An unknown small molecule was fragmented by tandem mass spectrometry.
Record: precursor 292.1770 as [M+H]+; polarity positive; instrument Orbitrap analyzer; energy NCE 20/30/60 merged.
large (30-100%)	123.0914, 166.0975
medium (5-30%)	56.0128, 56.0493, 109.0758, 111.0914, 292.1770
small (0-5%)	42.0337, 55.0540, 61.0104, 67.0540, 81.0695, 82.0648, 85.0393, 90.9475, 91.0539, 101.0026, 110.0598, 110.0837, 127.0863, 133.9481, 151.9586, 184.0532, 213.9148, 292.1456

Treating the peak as [M+H]+ leaves a neutral of 292.1770 - 1.0073 = 291.1697 Da.
Note: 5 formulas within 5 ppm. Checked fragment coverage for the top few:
C14H21N5O2 +0.7 ppm, 94%
C11H22FN5O3 -3.2 ppm, 77%
C9H22ClN9 +3.6 ppm, 83%
C12H26N3O3P -5.0 ppm, 78%
No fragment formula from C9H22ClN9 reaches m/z 56.0128, yet C14H21N5O2 explains it as C2H2NO+.
Note: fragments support C14H21N5O2 best. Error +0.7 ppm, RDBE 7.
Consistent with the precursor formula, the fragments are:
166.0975 C8H12N3O+, loss of C6H10N2O
123.0914 C7H11N2+, loss of C7H11N3O2
111.0914 C6H11N2+, loss of C8H11N3O2
109.0758 C6H9N2+, loss of C8H13N3O2
82.0648 C5H8N+, loss of C9H14N4O2
56.0493 C3H6N+, loss of C11H16N4O2
56.0128 C2H2NO+, loss of C12H20N4O
We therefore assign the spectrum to CCc1onc(C)c1NC(=O)NCc1c(C)nn(C)c1C, a compound of formula C14H21N5O2.
